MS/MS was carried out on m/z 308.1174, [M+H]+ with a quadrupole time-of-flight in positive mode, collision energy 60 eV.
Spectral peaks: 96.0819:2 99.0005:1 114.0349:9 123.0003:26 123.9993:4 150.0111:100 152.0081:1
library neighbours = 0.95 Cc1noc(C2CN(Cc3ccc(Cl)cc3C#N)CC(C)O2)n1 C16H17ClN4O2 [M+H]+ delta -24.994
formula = C15H18ClN3O2
precursor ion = C15H19ClN3O2+
smiles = N#Cc1cc(Cl)ccc1CN1CCCC(O)(CC(N)=O)C1
